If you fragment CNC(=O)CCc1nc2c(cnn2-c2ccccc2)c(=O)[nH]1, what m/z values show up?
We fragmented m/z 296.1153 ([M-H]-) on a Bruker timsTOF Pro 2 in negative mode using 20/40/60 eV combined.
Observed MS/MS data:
s (>30%): 296.1153 [C15H14N5O2-] 265.0733 [C14H9N4O2-] 237.0784 [C13H9N4O-] 141.0461 | w (<5%): 117.0455 65.0152 64.0066
